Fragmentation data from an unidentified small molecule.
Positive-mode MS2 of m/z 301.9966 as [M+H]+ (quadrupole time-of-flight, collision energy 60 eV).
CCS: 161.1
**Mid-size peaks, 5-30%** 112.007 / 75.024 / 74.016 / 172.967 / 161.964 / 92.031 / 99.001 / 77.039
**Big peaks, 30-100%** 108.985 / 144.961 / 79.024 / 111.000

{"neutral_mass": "300.9884", "precursor_ion": "C10H9Cl2F3NO2+", "fragments": "112.007 C6H5Cl+; 111.000 C6H4Cl+; 79.024 C2H3F2N+", "formula": "C10H8Cl2F3NO2", "rdbe": "5", "groups": "amide; benzene ring; trifluoromethyl; aryl chloride", "smiles": "O=C(COc1cc(Cl)ccc1Cl)NCC(F)(F)F"}
